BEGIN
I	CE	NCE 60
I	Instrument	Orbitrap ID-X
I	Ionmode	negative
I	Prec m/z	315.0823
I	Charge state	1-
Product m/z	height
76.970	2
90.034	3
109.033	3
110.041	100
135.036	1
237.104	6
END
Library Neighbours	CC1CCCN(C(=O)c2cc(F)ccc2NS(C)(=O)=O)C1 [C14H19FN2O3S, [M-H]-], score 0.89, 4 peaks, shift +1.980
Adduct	[M-H]-
Formula	C13H17FN2O4S
Groups	amide, aniline nitrogen, sulfonamide, benzene ring, aryl fluoride
Smiles	CS(=O)(=O)Nc1ccc(F)cc1C(=O)NC1CCOCC1
